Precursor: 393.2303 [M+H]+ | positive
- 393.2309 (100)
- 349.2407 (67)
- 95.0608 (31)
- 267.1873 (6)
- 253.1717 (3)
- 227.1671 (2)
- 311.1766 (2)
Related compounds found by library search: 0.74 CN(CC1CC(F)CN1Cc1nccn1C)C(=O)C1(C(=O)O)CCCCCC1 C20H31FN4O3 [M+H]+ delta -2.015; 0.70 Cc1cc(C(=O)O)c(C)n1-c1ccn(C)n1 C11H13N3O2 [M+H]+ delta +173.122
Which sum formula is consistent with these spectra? C20H29FN4O3
What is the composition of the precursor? C20H30FN4O3+
Predicted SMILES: CN(CC1CC(F)CN1Cc1cnn(C)c1)C(=O)C1(C(=O)O)CC2CCC1C2
Instrument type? Bruker timsTOF Pro 2
Collision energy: 20 eV
CCS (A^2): 190.6
